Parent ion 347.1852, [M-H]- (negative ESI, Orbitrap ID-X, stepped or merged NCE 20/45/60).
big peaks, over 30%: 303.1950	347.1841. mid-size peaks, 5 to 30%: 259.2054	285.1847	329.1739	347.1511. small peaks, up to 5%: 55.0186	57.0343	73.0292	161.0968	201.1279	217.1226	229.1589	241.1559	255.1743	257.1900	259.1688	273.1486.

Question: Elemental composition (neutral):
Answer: C20H28O5
Question: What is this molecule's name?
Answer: Gibberellin A14
Question: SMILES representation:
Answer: C=C1CC23CC1CCC2C1(C)CCC(O)C(C)(C(=O)O)C1C3C(=O)O
Question: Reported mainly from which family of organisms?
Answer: Poaceae
